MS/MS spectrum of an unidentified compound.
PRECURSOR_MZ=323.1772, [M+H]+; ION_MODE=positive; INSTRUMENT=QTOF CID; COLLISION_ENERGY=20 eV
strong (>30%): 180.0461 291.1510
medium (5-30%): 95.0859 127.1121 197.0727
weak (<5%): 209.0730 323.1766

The [M+H]+ assignment implies a neutral mass of 323.1772 - 1.0073 = 322.1699 Da.
Accurate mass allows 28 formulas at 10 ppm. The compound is C17H23FN2O3 (+2.0 ppm, 7 rings plus double bonds).
Here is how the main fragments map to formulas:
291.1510 C16H20FN2O2+, loss of methanol (CH4O)
209.0730 C10H10FN2O2+, loss of C7H14O
197.0727 C9H10FN2O2+, loss of C8H14O
180.0461 C9H7FNO2+, loss of C8H17NO
127.1121 C8H15O+, loss of C9H9FN2O2
95.0859 C7H11+, loss of C10H13FN2O3
Substructure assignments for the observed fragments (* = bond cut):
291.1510 *C1(C)CC(NC(=O)c2ccc(F)c(NC(C)=O)c2)C1(C)C
209.0730 *C(*)NC(=O)c1ccc(F)c(NC(C)=O)c1
197.0727 *NC(=O)c1ccc(F)c(NC(C)=O)c1
180.0461 *C(=O)c1ccc(F)c(NC(C)=O)c1
Conclusion: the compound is COC1(C)CC(NC(=O)c2ccc(F)c(NC(C)=O)c2)C1(C)C, formula C17H23FN2O3.
